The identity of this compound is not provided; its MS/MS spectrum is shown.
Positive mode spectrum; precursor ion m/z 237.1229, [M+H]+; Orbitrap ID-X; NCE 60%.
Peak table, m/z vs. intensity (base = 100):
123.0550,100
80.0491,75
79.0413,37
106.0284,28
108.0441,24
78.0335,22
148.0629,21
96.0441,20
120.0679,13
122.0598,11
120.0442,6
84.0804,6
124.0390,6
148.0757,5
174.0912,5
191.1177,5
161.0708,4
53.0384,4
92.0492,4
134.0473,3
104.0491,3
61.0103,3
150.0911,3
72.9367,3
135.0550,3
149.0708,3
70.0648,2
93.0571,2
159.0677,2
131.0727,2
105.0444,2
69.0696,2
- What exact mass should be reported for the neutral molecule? 236.1161
- Best-matching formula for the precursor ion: C12H17N2O3+
- Annotate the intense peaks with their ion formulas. 123.0550 C6H7N2O+, 80.0491 C5H6N+, 79.0413 C5H5N+
- What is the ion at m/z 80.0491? C5H6N+
- If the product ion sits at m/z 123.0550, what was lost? C6H10O2
- Which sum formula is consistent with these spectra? C12H16N2O3
- Count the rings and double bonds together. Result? 6
- functional_groups: carboxylic acid, amide, pyridine
- Report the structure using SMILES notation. CC(C)C(C)(NC(=O)c1cccnc1)C(=O)O
